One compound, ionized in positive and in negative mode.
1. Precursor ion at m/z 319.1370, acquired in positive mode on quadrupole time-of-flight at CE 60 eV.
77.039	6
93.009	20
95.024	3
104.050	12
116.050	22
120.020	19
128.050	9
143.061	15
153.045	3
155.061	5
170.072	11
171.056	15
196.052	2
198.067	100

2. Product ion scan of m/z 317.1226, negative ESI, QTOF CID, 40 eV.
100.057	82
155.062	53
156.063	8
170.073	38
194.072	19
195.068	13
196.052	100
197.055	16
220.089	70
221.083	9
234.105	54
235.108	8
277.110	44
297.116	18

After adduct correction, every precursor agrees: 318.1297 from 319.1370 as [M+H]+; 318.1299 from 317.1226 as [M-H]-.
Q: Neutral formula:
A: C16H16F2N4O
Q: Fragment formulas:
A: from the [M-H]- precursor, 277.110 C16H13N4O-, 196.052 C11H6N3O-, 170.073 C10H8N3-, 155.062 C10H7N2-, 100.057 C5H7FN-
Q: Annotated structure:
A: O=C(Nc1cnc(-c2ccccc2)nc1)N1CCCC1C(F)F
Q: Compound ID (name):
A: (2S)-2-(difluoromethyl)-N-(2-phenylpyrimidin-5-yl)pyrrolidine-1-carboxamide
